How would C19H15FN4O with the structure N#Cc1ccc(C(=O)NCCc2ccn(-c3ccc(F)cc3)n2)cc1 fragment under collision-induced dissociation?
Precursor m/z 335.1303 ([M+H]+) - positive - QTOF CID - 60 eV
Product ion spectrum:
(102.034, 100)[C7H4N+] (130.029, 25)[C8H4NO+] (109.045, 19)[C7H6F+] (130.041, 11) (95.029, 9)[C6H4F+] (75.023, 8)[C6H3+] (189.083, 6)[C11H10FN2+] (122.041, 6) (148.056, 6) (135.048, 5) (136.056, 5) (115.055, 5) (137.052, 4) (74.015, 4) (161.064, 3) (162.071, 3) (76.018, 3)[C5H2N+] (146.041, 2)[C9H5FN+] (134.041, 2) (83.029, 2)
Collision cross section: 183.5
